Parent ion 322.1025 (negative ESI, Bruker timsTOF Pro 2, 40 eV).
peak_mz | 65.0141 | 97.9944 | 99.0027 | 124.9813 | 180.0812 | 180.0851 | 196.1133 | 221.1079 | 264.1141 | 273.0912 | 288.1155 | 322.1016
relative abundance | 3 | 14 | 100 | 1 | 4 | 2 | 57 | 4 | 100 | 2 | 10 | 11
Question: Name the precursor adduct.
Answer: [M-H]-
Question: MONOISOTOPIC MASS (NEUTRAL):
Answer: 323.1092
Question: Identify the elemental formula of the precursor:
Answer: C18H16N3OS-
Question: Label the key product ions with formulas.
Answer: 196.1133 C14H14N-, 99.0027 C3H3N2S-, 97.9944 C3H2N2S-
Question: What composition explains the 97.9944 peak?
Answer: C3H2N2S-
Question: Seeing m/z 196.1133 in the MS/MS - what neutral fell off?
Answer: C4H2N2OS
Question: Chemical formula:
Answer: C18H17N3OS
Question: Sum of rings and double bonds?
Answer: 12
Question: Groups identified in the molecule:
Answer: amide, benzene ring, pyridine, thiazole
Question: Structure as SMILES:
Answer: O=C(Nc1nccs1)c1c2c(nc3ccccc13)CCC(C)C2
